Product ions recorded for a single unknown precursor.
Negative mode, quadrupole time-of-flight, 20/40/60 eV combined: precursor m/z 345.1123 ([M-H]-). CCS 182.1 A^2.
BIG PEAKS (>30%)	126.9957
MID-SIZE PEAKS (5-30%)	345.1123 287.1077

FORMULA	C17H19ClN4O2
GROUPS	amide, benzene ring, piperidine, aryl chloride
SMILES	c1ccc(OCC(=O)NC2CCCN(c3cccnn3)C2)c(Cl)c1
